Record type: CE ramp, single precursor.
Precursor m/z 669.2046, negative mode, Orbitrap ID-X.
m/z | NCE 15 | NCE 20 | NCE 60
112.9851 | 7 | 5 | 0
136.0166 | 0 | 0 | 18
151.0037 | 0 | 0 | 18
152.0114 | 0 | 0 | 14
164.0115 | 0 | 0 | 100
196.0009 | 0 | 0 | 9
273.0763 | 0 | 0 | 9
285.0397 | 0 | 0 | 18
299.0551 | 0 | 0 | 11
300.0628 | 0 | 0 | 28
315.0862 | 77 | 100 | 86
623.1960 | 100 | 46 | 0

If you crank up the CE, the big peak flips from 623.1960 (C29H35O15-) to 164.0115 (C8H4O4-).
What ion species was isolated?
[M+HCOO]-
Which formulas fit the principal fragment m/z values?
623.1960 C29H35O15-; 315.0862 C17H15O6-; 300.0628 C16H12O6-; 299.0551 C16H11O6-; 285.0397 C15H9O6-; 164.0115 C8H4O4-; 152.0114 C7H4O4-; 136.0166 C7H4O3-
Formula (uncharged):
C29H36O15
Structure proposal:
COc1ccc(C=CC(=O)c2c(O)cc(OC3OC(COC4OC(C)C(O)C(O)C4O)C(O)C(O)C3O)cc2OC)cc1O
Best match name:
Hesperidin methylchalcone
